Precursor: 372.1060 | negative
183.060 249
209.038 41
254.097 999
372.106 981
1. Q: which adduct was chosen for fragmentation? [M-H]-
2. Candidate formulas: C15H23N3O4S2 (+0.7 ppm), C17H17FN5O2P (+7.7 ppm), C14H22ClF2NO6 (+7.8 ppm); 106 CHNOPSFCl formulas within 10 ppm
3. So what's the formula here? C15H23N3O4S2
4. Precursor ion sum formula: C15H22N3O4S2-
5. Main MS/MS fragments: 254.097 C11H16N3O2S-; 209.038 C9H9N2O2S-; 183.060 C8H11N2OS-
6. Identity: N-(4-{[(1,1-dioxo-1lambda6-thiolan-3-yl)(ethyl)carbamoyl]methyl}-1,3-thiazol-2-yl)-2-methylpropanamide
7. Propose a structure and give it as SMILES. C1CS(=O)(=O)CC1N(CC)C(=O)Cc1csc(NC(=O)C(C)C)n1
8. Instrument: Bruker timsTOF Pro 2
9. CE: 20 eV
10. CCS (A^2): 195.8
